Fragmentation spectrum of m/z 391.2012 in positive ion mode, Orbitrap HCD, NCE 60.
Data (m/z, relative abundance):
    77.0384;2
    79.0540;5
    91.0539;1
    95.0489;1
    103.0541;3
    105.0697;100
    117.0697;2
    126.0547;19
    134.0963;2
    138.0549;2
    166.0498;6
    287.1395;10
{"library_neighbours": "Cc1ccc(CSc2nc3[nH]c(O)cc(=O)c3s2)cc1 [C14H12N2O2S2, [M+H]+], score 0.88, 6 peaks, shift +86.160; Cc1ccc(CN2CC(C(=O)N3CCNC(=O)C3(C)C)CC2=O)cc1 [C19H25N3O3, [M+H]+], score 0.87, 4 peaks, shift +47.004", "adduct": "[M+H]+", "formula": "C24H26N2O3", "fragments": "287.1395 C16H19N2O3+; 166.0498 C8H8NO3+; 126.0547 C6H8NO2+; 105.0697 C8H9+; 103.0541 C8H7+; 79.0540 C6H7+", "rdbe": "13", "smiles": "Cc1ccc(COc2cn(CC(=O)NCCc3ccccc3)c(C)cc2=O)cc1"}
